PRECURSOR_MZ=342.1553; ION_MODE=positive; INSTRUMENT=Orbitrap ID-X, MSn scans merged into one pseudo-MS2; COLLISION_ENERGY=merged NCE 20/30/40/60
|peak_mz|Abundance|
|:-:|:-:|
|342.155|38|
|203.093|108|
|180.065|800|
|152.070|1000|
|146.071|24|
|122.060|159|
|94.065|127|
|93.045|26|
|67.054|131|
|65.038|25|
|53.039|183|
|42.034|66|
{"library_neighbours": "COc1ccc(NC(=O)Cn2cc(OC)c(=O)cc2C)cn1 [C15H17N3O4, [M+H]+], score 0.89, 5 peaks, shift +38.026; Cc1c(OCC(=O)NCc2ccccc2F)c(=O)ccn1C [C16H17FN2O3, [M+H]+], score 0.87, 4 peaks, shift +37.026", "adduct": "[M+H]+", "formula": "C17H19N5O3", "fragments": "203.093 C10H11N4O+; 180.065 C9H10NO3+; 152.070 C8H10NO2+; 122.060 C7H8NO+; 94.065 C6H8N+", "smiles": "COc1cn(CC(=O)NCCc2nnc3ccccn23)c(C)cc1=O"}
